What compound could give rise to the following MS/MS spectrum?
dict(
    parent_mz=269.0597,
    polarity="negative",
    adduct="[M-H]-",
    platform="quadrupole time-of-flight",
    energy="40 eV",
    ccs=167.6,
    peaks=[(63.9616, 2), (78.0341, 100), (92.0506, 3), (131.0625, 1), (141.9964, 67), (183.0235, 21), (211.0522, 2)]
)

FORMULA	C11H14N2O4S
SMILES	O=C(O)CN(C1CCC1)S(=O)(=O)c1cccnc1
NAME	2-(N-cyclobutylpyridine-3-sulfonamido)acetic acid
